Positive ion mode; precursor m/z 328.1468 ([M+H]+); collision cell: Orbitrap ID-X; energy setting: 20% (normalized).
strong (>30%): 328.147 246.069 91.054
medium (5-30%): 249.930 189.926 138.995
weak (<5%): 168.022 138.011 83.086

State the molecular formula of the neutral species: C20H22ClNO. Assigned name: FPS-ZM1. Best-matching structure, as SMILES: O=C(c1ccc(Cl)cc1)N(Cc1ccccc1)C1CCCCC1.
